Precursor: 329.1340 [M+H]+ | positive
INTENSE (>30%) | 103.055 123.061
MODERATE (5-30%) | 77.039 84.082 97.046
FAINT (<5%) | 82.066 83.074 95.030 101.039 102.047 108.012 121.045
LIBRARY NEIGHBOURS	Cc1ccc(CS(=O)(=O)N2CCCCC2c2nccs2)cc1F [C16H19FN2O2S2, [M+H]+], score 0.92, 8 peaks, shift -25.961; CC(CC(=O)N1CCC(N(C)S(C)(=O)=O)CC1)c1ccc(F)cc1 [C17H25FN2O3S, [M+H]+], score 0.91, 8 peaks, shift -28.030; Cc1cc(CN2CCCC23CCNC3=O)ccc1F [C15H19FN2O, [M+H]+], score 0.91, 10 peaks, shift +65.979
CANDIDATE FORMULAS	C8H21FN8OS2 (+1.1 ppm), C10H17ClN10O (-2.5 ppm), C15H21FN2O3S (+3.1 ppm), C15H24N2O2S2 (-3.6 ppm), C15H16N6O3 (-5.1 ppm); 60 CHNOPSFCl formulas within 10 ppm
FORMULA	C15H21FN2O3S
PRECURSOR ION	C15H22FN2O3S+
SMILES	O=S(C)(=O)N1CCC(C(=O)NCc2ccc(C)c(F)c2)CC1
INSTRUMENT	Bruker timsTOF Pro 2
COLLISION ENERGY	60 eV
CCS	174.8
